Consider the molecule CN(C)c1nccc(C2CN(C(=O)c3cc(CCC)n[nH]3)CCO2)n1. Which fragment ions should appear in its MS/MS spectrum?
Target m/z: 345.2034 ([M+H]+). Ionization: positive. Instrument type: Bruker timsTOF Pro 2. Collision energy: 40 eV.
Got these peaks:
[137.0723,100] C7H9N2O+ | [136.0878,38] C7H10N3+ | [180.1140,37] C9H14N3O+ | [209.1406,13] C10H17N4O+ | [166.0985,12] C8H12N3O+ | [138.1038,11] C7H12N3+ | [274.1663,6] C14H20N5O+ | [154.0982,2] C7H12N3O+
CCS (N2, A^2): 182.3
